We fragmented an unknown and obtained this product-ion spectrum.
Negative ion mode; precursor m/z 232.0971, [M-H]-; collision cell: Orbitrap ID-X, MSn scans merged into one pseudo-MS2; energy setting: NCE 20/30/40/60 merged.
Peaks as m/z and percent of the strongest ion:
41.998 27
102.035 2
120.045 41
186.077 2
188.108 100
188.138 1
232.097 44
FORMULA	C13H15NO3
SMILES	C(=O)(O)C1CCCN(C(=O)c2ccccc2)C1
